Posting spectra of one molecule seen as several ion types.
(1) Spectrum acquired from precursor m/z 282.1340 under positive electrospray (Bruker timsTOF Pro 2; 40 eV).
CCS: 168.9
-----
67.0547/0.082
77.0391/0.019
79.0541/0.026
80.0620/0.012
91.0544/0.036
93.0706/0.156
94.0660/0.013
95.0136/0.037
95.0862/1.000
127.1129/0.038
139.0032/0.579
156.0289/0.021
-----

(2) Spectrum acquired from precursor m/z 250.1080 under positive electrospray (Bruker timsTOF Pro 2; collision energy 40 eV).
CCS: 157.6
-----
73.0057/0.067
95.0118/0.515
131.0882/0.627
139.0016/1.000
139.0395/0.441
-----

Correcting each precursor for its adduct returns 281.1267 from 282.1340 as [M+H]+, 281.1269 from 250.1080 as [M+H-CH3OH]+.
What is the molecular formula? C14H19NO5. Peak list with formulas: from the [M+H]+ precursor, 139.0032 C6H3O4+; 127.1129 C8H15O+; 95.0862 C7H11+; 93.0706 C7H9+; 67.0547 C5H7+. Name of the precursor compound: 5-[(3-methoxy-2,2,3-trimethylcyclobutyl)carbamoyl]furan-2-carboxylic acid. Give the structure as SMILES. OC(=O)c1ccc(C(=O)NC2CC(C)(OC)C2(C)C)o1.
